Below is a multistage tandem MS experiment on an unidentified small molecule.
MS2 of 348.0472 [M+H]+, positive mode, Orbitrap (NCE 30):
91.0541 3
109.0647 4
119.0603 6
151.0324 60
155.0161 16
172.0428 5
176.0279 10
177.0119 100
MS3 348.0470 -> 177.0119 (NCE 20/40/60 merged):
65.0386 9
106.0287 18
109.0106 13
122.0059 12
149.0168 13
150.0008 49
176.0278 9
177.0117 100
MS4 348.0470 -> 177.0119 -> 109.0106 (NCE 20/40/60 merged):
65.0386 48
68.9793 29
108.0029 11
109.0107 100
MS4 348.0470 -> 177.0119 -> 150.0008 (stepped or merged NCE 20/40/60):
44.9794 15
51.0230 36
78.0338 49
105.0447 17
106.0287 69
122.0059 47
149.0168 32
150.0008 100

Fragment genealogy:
C15H14N3O3S2+ -(C7H9NO2S)-> C8H5N2OS+ -(C2N2O)-> C6H5S+
C15H14N3O3S2+ -(C7H9NO2S)-> C8H5N2OS+ -(CHN)-> C7H4NOS+
formula	C15H13N3O3S2
smiles	Cc1ccc(S(=O)(=O)NC(=O)Nc2nc3ccccc3s2)cc1
